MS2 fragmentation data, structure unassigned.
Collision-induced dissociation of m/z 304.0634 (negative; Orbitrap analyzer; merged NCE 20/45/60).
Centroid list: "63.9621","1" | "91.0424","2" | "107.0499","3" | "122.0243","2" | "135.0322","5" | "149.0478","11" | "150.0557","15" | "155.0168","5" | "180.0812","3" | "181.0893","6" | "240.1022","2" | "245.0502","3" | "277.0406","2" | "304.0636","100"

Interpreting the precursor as [M-H]- gives M = 304.0634 + 1.0073, i.e. 305.0707 Da.
There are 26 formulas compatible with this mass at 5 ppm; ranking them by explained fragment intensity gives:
C15H15NO4S -4.9 ppm, 95%
C8H12FN7O3S +0.1 ppm, 93%
C9H16N5O3PS -1.5 ppm, 93%
Highest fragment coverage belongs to C15H15NO4S, which deviates by -4.9 ppm and has RDBE 9.
Taking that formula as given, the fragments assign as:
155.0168 C7H7O2S-, loss of C8H7NO2
150.0557 C8H8NO2-, loss of C7H6O2S
149.0478 C8H7NO2-, loss of C7H7O2S
135.0322 C7H5NO2-, loss of C8H9O2S
Taken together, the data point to MSAB (C15H15NO4S; c1cc(S(=O)(=O)Nc2cccc(C(=O)OC)c2)ccc1C).
